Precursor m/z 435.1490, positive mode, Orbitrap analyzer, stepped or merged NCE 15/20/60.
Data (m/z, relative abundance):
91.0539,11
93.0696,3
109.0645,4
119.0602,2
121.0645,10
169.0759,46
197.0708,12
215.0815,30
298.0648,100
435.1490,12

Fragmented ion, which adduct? [M+H]+
For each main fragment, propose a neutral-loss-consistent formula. 298.0648 C15H12N3O2S+, 121.0645 C8H9O+, 91.0539 C7H7+
m/z 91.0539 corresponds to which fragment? C7H7+
Anything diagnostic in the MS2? 91.0539 = benzyl/tropylium
From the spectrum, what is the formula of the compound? C23H22N4O3S
Anyone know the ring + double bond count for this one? 15
Substructure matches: amide; methoxy; thioether; benzene ring; pyrimidine
SMILES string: COc1ccccc1CNC(=O)CSc1nc2c(-c3ccccc3)c[nH]c2c(=O)n1C
